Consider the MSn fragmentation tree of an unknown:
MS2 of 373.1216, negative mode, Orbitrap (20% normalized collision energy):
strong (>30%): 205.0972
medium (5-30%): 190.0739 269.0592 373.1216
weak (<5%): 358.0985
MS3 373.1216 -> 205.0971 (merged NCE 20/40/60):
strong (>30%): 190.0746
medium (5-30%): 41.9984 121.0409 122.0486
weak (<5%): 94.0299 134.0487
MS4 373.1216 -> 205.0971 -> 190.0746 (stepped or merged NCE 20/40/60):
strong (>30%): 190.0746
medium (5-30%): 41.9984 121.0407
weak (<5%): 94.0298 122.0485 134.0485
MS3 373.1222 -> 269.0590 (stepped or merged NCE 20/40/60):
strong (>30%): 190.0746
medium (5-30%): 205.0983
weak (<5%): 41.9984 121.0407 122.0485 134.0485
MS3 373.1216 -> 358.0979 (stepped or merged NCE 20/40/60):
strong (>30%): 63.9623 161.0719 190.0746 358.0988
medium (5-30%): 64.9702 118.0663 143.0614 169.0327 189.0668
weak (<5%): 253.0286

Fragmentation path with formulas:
C19H21N2O4S- -(C8H8O2S)-> C11H13N2O2- -(CH3)-> C10H10N2O2-
C19H21N2O4S- -(C8H8)-> C11H13N2O4S-
C19H21N2O4S- -(CH3)-> C18H18N2O4S-
{"adduct": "[M-H]-", "formula": "C19H22N2O4S", "smiles": "C(CS(=O)(=O)Nc1ccc(OC)c(N2CCCC2=O)c1)c1ccccc1"}
